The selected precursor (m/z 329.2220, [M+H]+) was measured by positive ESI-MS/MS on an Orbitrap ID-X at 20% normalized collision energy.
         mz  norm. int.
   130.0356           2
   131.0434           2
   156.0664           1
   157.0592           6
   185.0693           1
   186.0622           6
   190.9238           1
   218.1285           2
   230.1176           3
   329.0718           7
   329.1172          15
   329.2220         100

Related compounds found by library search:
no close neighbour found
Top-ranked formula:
C20H28N2O2
